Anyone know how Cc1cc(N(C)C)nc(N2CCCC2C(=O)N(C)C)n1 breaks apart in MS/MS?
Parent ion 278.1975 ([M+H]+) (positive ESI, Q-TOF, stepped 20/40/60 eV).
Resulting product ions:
TALL: m/z 205.1454 [C11H17N4+]	233.1402 [C12H17N4O+]
MEDIUM: m/z 107.0606 [C6H7N2+]	136.0874 [C7H10N3+]	278.1980 [C14H24N5O+]
SHORT: m/z 190.1214
CCS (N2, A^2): 164.0
